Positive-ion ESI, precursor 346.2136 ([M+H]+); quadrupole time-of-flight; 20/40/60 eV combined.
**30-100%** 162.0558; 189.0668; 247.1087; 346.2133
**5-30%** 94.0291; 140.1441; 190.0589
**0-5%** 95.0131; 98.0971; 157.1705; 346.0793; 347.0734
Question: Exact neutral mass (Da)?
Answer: 345.2052
Question: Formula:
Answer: C19H27N3O3
Question: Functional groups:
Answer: amide; tertiary amine; piperidine; furan
Question: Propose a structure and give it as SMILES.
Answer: Cc1oc(-c2ccco2)nc1CC(=O)NC(C)CN1CCC(C)CC1
